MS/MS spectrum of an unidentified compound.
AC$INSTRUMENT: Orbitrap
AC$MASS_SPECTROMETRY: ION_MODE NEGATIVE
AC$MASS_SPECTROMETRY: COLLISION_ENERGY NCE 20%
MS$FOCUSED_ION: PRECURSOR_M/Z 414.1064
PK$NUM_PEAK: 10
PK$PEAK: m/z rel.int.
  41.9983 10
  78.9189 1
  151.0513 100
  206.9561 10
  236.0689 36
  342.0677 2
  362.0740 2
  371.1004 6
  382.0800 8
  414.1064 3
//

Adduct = [M-H]-
Formula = C21H16F3N3O3
Smiles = COc1ccncc1C(=O)NC(=O)Nc1ccc(-c2ccccc2)c(C(F)(F)F)c1
Name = S1P1 Agonist III
